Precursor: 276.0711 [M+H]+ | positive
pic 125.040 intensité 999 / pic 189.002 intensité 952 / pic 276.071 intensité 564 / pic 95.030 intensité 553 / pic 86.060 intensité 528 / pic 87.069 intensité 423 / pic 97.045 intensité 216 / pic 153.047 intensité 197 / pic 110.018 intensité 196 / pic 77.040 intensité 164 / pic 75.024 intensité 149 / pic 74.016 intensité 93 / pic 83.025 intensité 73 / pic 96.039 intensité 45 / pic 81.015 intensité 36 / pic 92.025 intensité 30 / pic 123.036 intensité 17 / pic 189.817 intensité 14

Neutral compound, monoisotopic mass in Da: 275.0628. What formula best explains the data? C11H14FNO4S. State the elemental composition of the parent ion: C11H15FNO4S+. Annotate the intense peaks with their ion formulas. 189.002 C7H6FO3S+; 125.040 C7H6FO+; 95.030 C6H4F+. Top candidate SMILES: COc1cc(S(=O)(=O)N2CCOCC2)ccc1F. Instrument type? Bruker timsTOF Pro 2. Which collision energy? 20/40/60 eV combined. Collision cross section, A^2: 155.2.
